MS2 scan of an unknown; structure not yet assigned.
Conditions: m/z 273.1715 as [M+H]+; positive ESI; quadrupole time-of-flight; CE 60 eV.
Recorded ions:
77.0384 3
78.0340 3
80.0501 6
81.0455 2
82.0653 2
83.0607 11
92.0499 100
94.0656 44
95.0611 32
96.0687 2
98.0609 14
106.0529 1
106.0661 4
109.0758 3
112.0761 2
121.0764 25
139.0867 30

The [M+H]+ assignment implies a neutral mass of 273.1715 - 1.0073 = 272.1642 Da.
10 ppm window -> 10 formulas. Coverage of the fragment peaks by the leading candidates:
C15H20N4O +1.9 ppm, 100%
C12H21FN4O2 -2.3 ppm, 100%
C13H25N2O2P -4.2 ppm, 100%
C8H17FN10 +7.5 ppm, 95%
Tie-break: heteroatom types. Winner C15H20N4O (+1.9 ppm, RDBE 8); runner-up C12H21FN4O2 needs more element kinds.
Fragment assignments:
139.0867 C7H11N2O+, loss of C8H10N2
121.0764 C7H9N2+, loss of C8H12N2O
98.0609 C5H8NO+, loss of C10H13N3
95.0611 C5H7N2+, loss of C10H14N2O
94.0656 C6H8N+, loss of C9H13N3O
92.0499 C6H6N+, loss of C9H15N3O
83.0607 C4H7N2+, loss of C11H14N2O
In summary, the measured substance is Cc1cnn(CC2CN(Cc3cccnc3)CCO2)c1, of composition C15H20N4O.
